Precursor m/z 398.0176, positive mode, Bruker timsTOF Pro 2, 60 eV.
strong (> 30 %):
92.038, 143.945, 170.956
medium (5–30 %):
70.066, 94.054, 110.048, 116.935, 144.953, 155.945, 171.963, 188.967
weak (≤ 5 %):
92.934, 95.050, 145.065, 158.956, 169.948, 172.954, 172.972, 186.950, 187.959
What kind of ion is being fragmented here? [M+H]+. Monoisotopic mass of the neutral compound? 397.0096. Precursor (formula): C15H17BrN3O3S+. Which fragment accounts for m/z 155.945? C5H3BrN+. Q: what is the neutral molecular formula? C15H16BrN3O3S. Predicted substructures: aniline nitrogen, sulfonamide, benzene ring, pyridine, pyrrolidine, aryl bromide. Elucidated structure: c1nc(N)c(S(=O)(=O)N2CCC(Oc3ccccc3)C2)cc1Br.
